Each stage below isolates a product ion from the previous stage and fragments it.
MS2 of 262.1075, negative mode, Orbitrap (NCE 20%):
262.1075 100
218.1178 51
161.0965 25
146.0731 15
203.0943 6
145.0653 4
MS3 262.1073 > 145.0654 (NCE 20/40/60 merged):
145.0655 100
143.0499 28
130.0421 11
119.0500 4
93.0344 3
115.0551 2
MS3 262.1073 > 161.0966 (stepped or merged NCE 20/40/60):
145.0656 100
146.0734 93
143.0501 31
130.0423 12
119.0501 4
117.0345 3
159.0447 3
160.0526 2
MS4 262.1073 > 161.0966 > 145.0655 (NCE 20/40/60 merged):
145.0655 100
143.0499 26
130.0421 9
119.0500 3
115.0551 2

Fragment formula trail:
C14H16NO4- -(C4H7NO3)-> C10H9O-
C14H16NO4- -(C3H3NO3)-> C11H13O- -(CH4)-> C10H9O-
Question: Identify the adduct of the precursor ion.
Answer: [M-H]-
Question: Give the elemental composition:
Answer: C14H17NO4
Question: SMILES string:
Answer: COc1ccc(C2C(C(=O)O)CCC(=O)N2C)cc1
